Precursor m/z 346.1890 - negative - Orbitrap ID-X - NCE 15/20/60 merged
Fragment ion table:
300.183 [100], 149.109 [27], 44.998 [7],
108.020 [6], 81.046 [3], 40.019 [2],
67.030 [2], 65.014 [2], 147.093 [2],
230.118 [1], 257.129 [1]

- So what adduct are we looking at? [M+HCOO]-
- Elemental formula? C16H23N5O
- Top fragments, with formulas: 300.183 C16H22N5O-; 149.109 C9H13N2-; 108.020 C4H2N3O-
- Structure, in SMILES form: CC(C)n1cc(NC(=O)c2cc(C3CCCCC3)[nH]n2)cn1
